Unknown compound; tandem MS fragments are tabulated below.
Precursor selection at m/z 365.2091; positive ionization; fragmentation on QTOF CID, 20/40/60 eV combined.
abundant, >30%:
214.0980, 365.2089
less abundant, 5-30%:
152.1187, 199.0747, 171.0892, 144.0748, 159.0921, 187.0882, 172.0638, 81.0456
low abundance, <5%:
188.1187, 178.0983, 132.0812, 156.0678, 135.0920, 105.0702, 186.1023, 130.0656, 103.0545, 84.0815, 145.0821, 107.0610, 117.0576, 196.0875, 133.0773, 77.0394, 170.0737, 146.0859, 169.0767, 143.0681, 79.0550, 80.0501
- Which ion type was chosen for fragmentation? [M+H]+
- What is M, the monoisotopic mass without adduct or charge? 364.2012
- Precursor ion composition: C20H25N6O+
- Major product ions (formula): 214.0980 C12H12N3O+, 199.0747 C9H7N6+, 159.0921 C10H11N2+, 152.1187 C8H14N3+, 81.0456 C4H5N2+
- The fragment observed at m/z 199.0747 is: C9H7N6+
- To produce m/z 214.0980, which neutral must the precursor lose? C8H13N3
- Which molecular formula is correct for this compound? C20H24N6O
- From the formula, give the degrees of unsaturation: 12
- Which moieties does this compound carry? urea, benzene ring, piperidine, pyrazole
- Structure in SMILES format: Cc1ccc(-n2cc(NC(=O)N3CCCCC3c3cn[nH]c3)cn2)c(C)c1
